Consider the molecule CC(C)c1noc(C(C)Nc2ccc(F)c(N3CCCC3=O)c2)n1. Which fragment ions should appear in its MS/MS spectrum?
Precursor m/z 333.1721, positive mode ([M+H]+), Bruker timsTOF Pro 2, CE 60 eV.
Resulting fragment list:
69.0340 | 166 C4H5O+
109.0457 | 235 C7H6F+
111.0486 | 169 C6H6FN+
122.0404 | 96 C7H5FN+
123.0483 | 139 C7H6FN+
124.0565 | 999 C7H7FN+
134.0605 | 125
135.0490 | 124 C8H6FN+
136.0568 | 294 C8H7FN+
137.0576 | 438
139.0673 | 99 C7H8FN2+
145.0769 | 135
153.0826 | 277 C8H10FN2+
159.0629 | 101
165.0834 | 409 C9H10FN2+
173.0716 | 403
201.1024 | 396 C12H13N2O+
203.0986 | 107 C12H12FN2+
221.1086 | 731 C12H14FN2O+
